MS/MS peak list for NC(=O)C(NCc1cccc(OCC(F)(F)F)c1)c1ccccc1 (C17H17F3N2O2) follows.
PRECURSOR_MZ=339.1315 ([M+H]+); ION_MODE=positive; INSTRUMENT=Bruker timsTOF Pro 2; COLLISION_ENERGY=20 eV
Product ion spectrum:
(106.066,3), (134.061,5), (189.053,37) C9H8F3O+, (294.111,100) C16H15F3NO+, (339.132,27) C17H18F3N2O2+
Ion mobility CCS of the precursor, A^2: 177.2
